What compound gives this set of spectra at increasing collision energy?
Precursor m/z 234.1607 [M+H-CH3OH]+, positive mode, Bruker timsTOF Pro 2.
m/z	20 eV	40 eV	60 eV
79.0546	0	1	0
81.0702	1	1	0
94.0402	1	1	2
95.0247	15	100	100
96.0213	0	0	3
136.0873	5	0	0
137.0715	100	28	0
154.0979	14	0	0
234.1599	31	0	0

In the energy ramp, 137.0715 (C7H9N2O+) starts as the base peak and 95.0247 (C4H3N2O+) ends as it.
Label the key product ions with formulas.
154.0979 C7H12N3O+; 137.0715 C7H9N2O+; 95.0247 C4H3N2O+
Proposed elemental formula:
C14H23N3O2
Write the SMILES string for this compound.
COC1(C(C)NC(=O)c2ccn(C(C)C)n2)CCC1
